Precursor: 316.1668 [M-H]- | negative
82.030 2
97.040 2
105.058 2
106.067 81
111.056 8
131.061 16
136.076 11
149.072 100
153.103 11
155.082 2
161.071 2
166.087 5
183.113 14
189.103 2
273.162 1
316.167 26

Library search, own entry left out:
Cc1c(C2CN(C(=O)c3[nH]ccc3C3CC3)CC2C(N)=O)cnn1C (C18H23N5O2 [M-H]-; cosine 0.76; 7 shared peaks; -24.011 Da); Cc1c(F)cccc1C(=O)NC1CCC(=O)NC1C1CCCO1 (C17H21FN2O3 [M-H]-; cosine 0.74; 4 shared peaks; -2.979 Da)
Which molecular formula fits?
C17H23N3O3
Parent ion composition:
C17H22N3O3-
Peak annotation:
183.113 C9H15N2O2-, 149.072 C8H9N2O-, 136.076 C8H10NO-, 131.061 C8H7N2-, 106.067 C7H8N-
Putative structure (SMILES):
C(=O)(NC1CCC(=O)NC1C1CCCO1)c1[nH]ccc1C1CC1
Which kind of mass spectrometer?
Bruker timsTOF Pro 2
Collision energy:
40 eV
Collision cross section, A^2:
181.6
